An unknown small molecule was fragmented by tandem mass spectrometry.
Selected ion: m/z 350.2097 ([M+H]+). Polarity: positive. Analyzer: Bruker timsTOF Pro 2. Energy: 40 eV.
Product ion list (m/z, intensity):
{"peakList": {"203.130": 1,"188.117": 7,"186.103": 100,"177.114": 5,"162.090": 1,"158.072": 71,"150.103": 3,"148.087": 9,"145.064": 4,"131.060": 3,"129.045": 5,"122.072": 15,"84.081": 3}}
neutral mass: 349.2015
precursor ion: C19H24N7+
fragments: 188.117 C11H14N3+; 186.103 C11H12N3+; 158.072 C9H8N3+; 148.087 C8H10N3+; 122.072 C6H8N3+
formula: C19H23N7
rdbe: 12
groups: tertiary amine; aniline nitrogen; benzene ring; piperazine; pyrimidine
smiles: c1cnc(N2CCN(CCCNc3cnc4ccccc4n3)CC2)nc1
